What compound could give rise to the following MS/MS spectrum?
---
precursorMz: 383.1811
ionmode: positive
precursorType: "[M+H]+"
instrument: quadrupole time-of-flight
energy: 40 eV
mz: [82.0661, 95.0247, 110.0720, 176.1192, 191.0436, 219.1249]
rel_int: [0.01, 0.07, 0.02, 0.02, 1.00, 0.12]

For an [M+H]+ ion, the uncharged species has mass 383.1811 - 1.0073 = 382.1738 Da.
10 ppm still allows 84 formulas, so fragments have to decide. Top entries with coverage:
C18H26N2O7 -0.5 ppm, 100%
C14H31ClN6S2 -0.5 ppm, 100%
C17H21F3N6O +2.4 ppm, 100%
C19H22N6O3 -4.0 ppm, 100%
C17H21F3N6O and C18H26N2O7 explain the fragments about equally well. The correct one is C17H21F3N6O (+2.4 ppm, RDBE 9).
Here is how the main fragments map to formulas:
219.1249 C11H15N4O+, loss of C6H7F3N2
191.0436 C7H6F3N2O+, loss of C10H16N4
95.0247 C4H3N2O+, loss of C13H19F3N4
Annotated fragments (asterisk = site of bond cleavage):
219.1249 *C(=O)N1CCC(c2nncn2C2CC2)CC1
191.0436 *C(=O)c1cnn(CCC(F)(F)F)c1
95.0247 *C(=O)c1cnn(*)c1
So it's O=C(c1cnn(CCC(F)(F)F)c1)N1CCC(c2nncn2C2CC2)CC1, which fits C17H21F3N6O.
